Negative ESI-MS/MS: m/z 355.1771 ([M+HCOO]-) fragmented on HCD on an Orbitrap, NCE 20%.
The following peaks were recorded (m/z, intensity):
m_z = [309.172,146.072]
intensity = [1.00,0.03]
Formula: C18H22N4O
Smiles: CC(C)CC(C(=O)NCc1nc2ccccc2[nH]1)n1cccc1
